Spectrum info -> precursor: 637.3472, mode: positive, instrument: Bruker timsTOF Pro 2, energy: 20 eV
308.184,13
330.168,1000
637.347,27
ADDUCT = [2M+Na]+
FORMULA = C17H25NO4
FRAGMENTS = 330.168 C17H25NNaO4+
